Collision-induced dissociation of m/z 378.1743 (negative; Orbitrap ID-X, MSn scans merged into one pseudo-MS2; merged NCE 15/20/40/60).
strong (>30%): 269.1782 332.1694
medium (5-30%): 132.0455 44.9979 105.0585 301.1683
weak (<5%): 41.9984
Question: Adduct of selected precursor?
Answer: [M+HCOO]-
Question: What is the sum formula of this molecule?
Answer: C19H27NO2S
Question: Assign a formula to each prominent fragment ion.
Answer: 332.1694 C19H26NO2S-, 269.1782 C18H23NO-, 132.0455 C8H6NO-, 105.0585 C7H7N-, 41.9984 CNO-
Question: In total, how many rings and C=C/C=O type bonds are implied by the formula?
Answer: 7
Question: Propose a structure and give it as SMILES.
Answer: c1c(C[S+](C)[O-])cccc1NC(=O)C1CCC2CCCCC2C1
Question: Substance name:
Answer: N-[3-(methanesulfinylmethyl)phenyl]-decahydronaphthalene-2-carboxamide
